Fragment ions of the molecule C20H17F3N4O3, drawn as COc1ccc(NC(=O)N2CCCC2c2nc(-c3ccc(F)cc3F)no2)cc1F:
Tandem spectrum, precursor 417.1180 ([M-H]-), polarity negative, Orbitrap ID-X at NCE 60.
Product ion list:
(41.9980 100)  (111.0557 30)  (136.0197 10)  (152.0144 9)  (220.0444 6)  (93.0452 5)  (138.0154 4)  (118.0092 3)  (125.0275 3)
